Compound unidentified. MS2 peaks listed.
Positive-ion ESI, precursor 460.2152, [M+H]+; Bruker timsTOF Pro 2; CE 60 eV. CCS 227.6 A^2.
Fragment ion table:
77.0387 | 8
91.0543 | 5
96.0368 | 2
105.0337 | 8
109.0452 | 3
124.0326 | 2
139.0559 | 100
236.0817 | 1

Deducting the [M+H]+ adduct from the precursor gives 460.2152 - 1.0073 = 459.2079 Da.
Formula: C26H26FN5O2, +1.9 ppm, RDBE 16 (one of 148 candidates at 10 ppm).
Formulas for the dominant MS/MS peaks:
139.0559 C8H8FO+, loss of C18H19N5O
105.0337 C7H5O+, loss of C19H22FN5O
91.0543 C7H7+, loss of C19H20FN5O2; benzyl/tropylium
77.0387 C6H5+, loss of C20H22FN5O2; phenyl
Give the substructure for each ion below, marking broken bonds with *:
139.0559 *Cc1ccc(OC)c(F)c1
105.0337 *c1ccc(OC)c(*)c1
91.0543 *Cc1ccccc1
77.0387 *c1ccccc1
The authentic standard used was 1-{1-benzyl-1H-pyrazolo[3,4-b]pyridine-5-carbonyl}-4-[(3-fluoro-4-methoxyphenyl)methyl]piperazine, C26H26FN5O2, SMILES n1(Cc2ccccc2)ncc2cc(C(=O)N3CCN(Cc4ccc(OC)c(F)c4)CC3)cnc21.
